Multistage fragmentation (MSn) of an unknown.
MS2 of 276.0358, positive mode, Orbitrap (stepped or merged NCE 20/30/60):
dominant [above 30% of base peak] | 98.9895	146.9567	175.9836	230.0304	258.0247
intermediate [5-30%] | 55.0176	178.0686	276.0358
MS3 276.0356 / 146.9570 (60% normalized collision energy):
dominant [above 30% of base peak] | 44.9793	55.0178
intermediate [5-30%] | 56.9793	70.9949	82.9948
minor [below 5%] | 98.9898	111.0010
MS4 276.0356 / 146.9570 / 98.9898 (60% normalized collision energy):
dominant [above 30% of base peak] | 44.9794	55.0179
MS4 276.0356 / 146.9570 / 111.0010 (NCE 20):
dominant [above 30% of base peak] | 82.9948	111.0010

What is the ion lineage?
C10H14NO4S2+, minus C6H11NO2 gives C4H3O2S2+, minus OS gives C4H3OS+
ADDUCT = [M+H]+
FORMULA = C10H13NO4S2
SMILES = S(=O)(=O)(c1cccs1)N1CCCC(C(=O)O)C1
